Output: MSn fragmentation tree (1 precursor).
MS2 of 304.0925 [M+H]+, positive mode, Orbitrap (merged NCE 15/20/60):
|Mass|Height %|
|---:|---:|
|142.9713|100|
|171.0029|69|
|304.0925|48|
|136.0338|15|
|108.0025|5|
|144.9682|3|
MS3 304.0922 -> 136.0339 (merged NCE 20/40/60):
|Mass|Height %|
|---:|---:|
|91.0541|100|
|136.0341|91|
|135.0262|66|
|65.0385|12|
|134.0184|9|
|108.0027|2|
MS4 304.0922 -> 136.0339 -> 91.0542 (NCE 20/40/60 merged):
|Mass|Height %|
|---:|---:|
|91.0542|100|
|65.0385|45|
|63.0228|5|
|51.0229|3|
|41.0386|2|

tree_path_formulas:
C17H19ClNS+ -(C9H11ClN)-> C8H8S+ -(CHS)-> C7H7+
- What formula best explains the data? C17H18ClNS
- Write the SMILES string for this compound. Clc1ccc(SCCN2CCc3ccccc3C2)cc1
